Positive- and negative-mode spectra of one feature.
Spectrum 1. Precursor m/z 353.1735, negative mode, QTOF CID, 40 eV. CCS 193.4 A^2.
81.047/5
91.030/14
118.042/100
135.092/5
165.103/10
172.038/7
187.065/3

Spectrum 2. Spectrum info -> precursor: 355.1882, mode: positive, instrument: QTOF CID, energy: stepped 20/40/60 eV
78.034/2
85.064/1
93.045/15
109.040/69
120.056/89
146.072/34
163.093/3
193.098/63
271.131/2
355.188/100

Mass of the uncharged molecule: 354.1808 from 353.1735 as [M-H]-; 354.1809 from 355.1882 as [M+H]+.
Question: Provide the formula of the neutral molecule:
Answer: C18H22N6O2
Question: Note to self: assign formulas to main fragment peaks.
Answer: from the [M-H]- precursor, 165.103 C9H13N2O-, 135.092 C8H11N2-, 118.042 C6H4N3-, 91.030 C5H3N2-, 81.047 C4H5N2-
Question: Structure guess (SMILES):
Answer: Cc1c(C(=O)NC(C)c2nnc3ccccn23)cnn1C1CCOCC1
